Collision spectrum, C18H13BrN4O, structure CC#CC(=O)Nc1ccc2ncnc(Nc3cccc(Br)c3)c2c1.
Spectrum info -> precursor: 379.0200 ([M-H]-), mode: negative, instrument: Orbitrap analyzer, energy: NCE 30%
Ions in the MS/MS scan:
"65.0028","19"
"78.9184","11"
"233.0820","3"
"313.0080","100"
"337.0064","3"
"338.9870","88"
"379.0185","13"
